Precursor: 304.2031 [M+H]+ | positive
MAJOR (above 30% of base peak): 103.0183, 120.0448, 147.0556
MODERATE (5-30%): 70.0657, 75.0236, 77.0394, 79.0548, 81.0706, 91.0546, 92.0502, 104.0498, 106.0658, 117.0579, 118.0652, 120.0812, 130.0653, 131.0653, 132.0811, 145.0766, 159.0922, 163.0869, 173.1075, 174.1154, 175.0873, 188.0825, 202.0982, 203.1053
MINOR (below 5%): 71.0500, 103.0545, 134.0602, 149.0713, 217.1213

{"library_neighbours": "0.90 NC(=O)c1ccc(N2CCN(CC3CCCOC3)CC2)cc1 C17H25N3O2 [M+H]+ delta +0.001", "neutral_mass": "303.1947", "candidate_formulas": "C15H30NO3P (-1.7 ppm), C17H25N3O2 (+3.8 ppm), C14H26F5N (-9.0 ppm); 12 CHNOPSFCl formulas within 10 ppm", "formula": "C17H25N3O2", "smiles": "NC(=O)c1ccc(N2CCN(CCC3CCCO3)CC2)cc1", "instrument": "Bruker timsTOF Pro 2", "collision_energy": "60 eV"}
